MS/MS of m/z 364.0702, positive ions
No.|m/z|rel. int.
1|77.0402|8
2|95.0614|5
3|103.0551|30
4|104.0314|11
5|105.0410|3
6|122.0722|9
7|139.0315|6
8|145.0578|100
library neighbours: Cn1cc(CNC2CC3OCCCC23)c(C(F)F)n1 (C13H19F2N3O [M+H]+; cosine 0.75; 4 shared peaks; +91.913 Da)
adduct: [M+H]+
formula: C14H16ClF2N3O2S
precursor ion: C14H17ClF2N3O2S+
fragments: 145.0578 C6H7F2N2+
smiles: Cn1cc(C(F)F)c(CNS(=O)(=O)CCc2cccc(Cl)c2)n1
instrument: Bruker timsTOF Pro 2
collision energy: 60 eV
ccs: 175.0
